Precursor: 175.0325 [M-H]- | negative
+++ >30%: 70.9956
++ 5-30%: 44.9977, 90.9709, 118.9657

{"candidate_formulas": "C6H6F2N2O2 (+0.2 ppm), C7H10FO2P (-2.7 ppm), C11H9Cl (+2.8 ppm), C8H10ClFO (-3.7 ppm)", "formula": "C6H6F2N2O2", "precursor_ion": "C6H5F2N2O2-", "fragments": "44.9977 CHO2-", "smiles": "c1(C)cc(C(=O)O)nn1C(F)F", "instrument": "Orbitrap ID-X", "collision_energy": "NCE 60"}
